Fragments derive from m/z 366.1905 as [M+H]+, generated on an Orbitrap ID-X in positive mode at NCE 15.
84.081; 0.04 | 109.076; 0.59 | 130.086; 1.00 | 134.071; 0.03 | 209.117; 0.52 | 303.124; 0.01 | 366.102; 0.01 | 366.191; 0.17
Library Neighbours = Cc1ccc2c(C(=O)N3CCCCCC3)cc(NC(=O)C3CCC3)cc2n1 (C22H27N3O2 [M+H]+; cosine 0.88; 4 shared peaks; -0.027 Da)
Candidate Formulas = C17H29F2NO3S (-1.1 ppm), C19H27NO6 (-1.7 ppm), C14H27F4NO5 (+1.9 ppm), C16H28FNO7 (-4.8 ppm); 18 CHNOPSFCl formulas within 5 ppm
Formula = C19H27NO6
Fragments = 209.117 C12H17O3+; 130.086 C6H12NO2+; 84.081 C5H10N+
Smiles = COc1c(OC)cc(C(CC)C(=O)N2CCCCC2C(=O)O)cc1OC
